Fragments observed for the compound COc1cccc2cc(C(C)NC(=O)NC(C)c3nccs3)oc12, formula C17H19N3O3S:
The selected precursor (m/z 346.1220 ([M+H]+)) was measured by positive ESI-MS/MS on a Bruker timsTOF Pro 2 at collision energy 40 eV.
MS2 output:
175.0758,100
112.0223,55
160.0525,12
91.0551,9
147.0810,8
86.0068,6
144.0574,5
132.0576,5
129.0486,4
115.0548,4
117.0703,4
107.0499,2
